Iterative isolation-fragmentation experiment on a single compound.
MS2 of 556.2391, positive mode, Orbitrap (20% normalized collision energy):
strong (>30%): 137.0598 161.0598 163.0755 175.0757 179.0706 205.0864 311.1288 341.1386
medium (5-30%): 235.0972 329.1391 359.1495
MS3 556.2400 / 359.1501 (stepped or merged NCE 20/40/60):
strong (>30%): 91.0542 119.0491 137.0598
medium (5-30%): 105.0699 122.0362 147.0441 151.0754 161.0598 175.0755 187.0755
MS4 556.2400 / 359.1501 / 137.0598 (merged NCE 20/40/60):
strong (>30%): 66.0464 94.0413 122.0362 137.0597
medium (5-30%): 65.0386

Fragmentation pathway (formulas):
C26H38NO12+, minus C6H15NO6 gives C20H23O6+, minus C12H14O4 gives C8H9O2+
ADDUCT: [M+NH4]+
FORMULA: C26H34O12
CLASS: Organic oxygen compounds > Organooxygen compounds > Carbohydrates and carbohydrate conjugates
SMILES: OCC=Cc1ccc(OC(CO)C(OC2OC(CO)C(O)C(O)C2O)c2ccc(OC)c(O)c2)c(OC)c1
